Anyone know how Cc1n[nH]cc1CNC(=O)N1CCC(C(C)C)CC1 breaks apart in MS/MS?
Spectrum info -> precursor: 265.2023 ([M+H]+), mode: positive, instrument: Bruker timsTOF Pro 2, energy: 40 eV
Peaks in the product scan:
strong (>30%): 95.061 138.066
medium (5-30%): 83.061 112.076 112.112 126.128 128.144 154.123
